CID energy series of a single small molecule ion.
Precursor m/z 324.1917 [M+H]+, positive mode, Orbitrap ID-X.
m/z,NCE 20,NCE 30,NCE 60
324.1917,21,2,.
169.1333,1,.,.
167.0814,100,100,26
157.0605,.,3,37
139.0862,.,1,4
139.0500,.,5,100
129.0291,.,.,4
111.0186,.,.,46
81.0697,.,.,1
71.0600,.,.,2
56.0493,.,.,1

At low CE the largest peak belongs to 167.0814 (C8H11N2O2+); by high CE, 139.0500 (C6H7N2O2+) is largest.
Q: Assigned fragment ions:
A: 167.0814 C8H11N2O2+; 139.0500 C6H7N2O2+
Q: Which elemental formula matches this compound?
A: C16H25N3O4
Q: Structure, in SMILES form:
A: CCOC(=O)C1CCN(C(=O)c2cn(CC)nc2OCC)CC1
